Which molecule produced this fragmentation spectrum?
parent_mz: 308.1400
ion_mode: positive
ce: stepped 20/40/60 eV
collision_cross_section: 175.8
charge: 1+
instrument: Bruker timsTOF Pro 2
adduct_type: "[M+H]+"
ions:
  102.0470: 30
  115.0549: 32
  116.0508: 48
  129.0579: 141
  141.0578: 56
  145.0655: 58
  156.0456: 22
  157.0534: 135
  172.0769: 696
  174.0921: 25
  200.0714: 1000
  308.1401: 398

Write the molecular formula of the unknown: C18H17N3O2
Can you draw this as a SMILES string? COc1ccc2cc(C(=O)NCc3ccccn3)c(C)nc2c1
